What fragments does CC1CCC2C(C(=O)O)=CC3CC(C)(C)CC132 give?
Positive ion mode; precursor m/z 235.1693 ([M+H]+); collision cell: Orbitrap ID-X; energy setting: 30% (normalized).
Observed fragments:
strong (>30%): 95.0853 123.0803 137.0960 147.0804 161.0961 175.1119 217.1590 235.1695
